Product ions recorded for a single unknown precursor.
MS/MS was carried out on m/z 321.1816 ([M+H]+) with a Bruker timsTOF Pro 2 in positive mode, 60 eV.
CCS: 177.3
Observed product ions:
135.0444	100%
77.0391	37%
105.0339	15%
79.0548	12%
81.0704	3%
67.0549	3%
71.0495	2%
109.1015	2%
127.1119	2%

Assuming [M+H]+, what neutral mass results? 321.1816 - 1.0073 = 320.1743 Da.
Against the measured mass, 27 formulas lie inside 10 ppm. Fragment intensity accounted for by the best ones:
C17H24N2O4 +2.2 ppm, 100%
C15H21FN6O -5.5 ppm, 100%
C17H25ClN4 -7.7 ppm, 100%
Fragment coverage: C17H24N2O4 equals C17H25ClN4. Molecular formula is C17H24N2O4 (+2.2 ppm, RDBE 7).
Can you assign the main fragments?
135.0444 C8H7O2+, loss of C9H18N2O2; methylenedioxybenzyl or methoxybenzoyl
105.0339 C7H5O+, loss of C10H20N2O3
79.0548 C6H7+, loss of C11H18N2O4
77.0391 C6H5+, loss of C11H20N2O4; phenyl
For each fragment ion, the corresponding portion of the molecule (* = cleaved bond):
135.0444 *Cc1ccc2c(c1)OCO2
Verdict: 3-[(1,3-dioxaindan-5-yl)methyl]-1-[3-(oxan-2-yl)propyl]urea, formula C17H24N2O4, SMILES O=C(NCCCC1CCCCO1)NCc1ccc2c(c1)OCO2.
